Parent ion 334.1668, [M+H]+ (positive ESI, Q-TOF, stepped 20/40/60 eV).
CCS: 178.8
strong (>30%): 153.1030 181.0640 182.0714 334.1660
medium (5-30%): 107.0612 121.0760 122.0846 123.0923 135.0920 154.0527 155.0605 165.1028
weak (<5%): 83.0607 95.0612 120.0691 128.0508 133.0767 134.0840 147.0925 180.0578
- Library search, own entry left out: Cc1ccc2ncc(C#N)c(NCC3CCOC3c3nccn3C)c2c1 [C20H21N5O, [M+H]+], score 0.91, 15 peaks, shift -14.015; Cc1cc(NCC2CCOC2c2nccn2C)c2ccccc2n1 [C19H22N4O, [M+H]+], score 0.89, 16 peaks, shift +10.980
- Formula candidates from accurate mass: C13H24ClF4N3 (+0.1 ppm), C19H19N5O (+1.7 ppm), C9H25FN5O5P (+5.4 ppm), C18H23NO5 (+5.7 ppm), C12H24N5O4P (+8.8 ppm); 36 CHNOPSFCl formulas within 10 ppm
- Suggest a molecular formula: C19H19N5O
- Identify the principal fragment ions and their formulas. 182.0714 C11H8N3+, 153.1030 C8H13N2O+, 135.0920 C8H11N2+
- Does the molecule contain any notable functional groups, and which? nitrile; benzene ring; pyridine; imidazole
- Give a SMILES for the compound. Cn1ccnc1C1OCCC1CNc1c(C#N)cnc2ccccc12
